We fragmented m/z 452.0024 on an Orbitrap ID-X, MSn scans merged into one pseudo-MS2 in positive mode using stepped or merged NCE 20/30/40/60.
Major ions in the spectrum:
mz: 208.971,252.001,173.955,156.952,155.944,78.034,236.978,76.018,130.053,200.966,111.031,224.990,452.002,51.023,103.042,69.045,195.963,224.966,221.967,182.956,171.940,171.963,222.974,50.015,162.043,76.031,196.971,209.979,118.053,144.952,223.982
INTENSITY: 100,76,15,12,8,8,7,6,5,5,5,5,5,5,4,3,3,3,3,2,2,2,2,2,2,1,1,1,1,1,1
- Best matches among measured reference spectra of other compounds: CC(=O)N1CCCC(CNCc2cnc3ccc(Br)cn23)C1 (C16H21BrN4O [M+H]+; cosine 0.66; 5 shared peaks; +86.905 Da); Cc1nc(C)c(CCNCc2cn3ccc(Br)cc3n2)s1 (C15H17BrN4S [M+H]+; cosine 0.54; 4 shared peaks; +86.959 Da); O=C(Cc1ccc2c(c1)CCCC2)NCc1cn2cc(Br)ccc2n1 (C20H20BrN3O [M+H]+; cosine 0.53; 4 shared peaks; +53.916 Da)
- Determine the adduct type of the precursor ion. [M+H]+
- So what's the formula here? C16H14BrN5O4S
- Major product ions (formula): 236.978 C8H6BrN4+, 78.034 C5H4N+, 76.018 C5H2N+
- What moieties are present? nitro; sulfonamide; benzene ring; pyridine; imidazole; aryl bromide
- In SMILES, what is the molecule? Cc1ccc([N+](=O)[O-])cc1S(=O)(=O)N(C)N=Cc1cnc2ccc(Br)cn12
- Library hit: PIK-75
